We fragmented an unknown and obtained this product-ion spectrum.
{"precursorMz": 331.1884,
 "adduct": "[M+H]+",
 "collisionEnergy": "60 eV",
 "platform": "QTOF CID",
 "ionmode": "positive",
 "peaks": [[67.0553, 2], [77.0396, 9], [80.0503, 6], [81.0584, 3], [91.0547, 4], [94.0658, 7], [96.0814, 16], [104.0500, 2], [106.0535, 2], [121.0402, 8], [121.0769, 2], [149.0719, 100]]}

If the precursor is [M+H]+, then M = 331.1884 - 1.0073 = 330.1811 Da.
formula_candidates=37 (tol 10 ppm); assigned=C16H22N6O2; error=+2.1 ppm; rdbe=9
Consistent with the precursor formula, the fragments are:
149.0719 C8H9N2O+, loss of C8H14N4O
121.0402 C6H5N2O+, loss of C10H18N4O
96.0814 C6H10N+, loss of C10H13N5O2
94.0658 C6H8N+, loss of C10H15N5O2
81.0584 C5H7N+, loss of C11H16N5O2
80.0503 C5H6N+, loss of C11H17N5O2
Assign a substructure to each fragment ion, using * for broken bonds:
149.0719 *C(=O)c1[nH]nc2c1CCCC2
Identified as O=C(c1[nH]nc2c1CCCC2)N1CCCC(O)(Cn2ccnn2)C1 (molecular formula C16H22N6O2).
